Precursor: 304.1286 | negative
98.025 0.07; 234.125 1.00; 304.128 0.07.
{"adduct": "[M-H]-", "neutral_mass": "305.1351", "formula": "C13H18F3N3O2", "fragments": "234.125 C12H16N3O2-, 98.025 C4H4NO2-", "smiles": "Cc1ncc(C(=O)NCC(C)(O)C(F)(F)F)c(C(C)C)n1", "instrument": "Bruker timsTOF Pro 2", "collision_energy": "stepped 20/40/60 eV", "ccs": "166.9"}
